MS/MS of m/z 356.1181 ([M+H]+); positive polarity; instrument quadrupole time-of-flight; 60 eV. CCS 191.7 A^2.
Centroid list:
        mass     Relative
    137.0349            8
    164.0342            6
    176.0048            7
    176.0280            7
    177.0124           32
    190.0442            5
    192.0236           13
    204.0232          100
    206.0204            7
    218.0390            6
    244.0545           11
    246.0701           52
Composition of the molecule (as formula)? C17H17N5O2S. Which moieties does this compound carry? amide; aniline nitrogen; benzene ring; pyrrolidine; thiazole. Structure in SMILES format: Cn1nc(C(=O)Nc2ccc3nc(N4CCCC4)sc3c2)ccc1=O. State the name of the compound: 1-methyl-6-oxo-N-[2-(pyrrolidin-1-yl)-1,3-benzothiazol-6-yl]-1,6-dihydropyridazine-3-carboxamide.
